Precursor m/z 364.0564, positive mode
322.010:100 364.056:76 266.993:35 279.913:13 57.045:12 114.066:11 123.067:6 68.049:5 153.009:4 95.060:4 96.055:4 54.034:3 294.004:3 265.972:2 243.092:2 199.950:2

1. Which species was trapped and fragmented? [M+H]+
2. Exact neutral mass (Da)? 363.0495
3. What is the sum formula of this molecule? C15H15BrFN5
4. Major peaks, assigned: 322.010 C12H10BrFN5+; 95.060 C5H7N2+
5. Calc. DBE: 10
6. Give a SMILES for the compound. Cc1nc(-c2cnc(-c3ccc(Br)cc3F)[nH]2)n(C(C)C)n1
7. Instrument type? Orbitrap ID-X
8. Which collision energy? NCE 20/30/45/60 merged
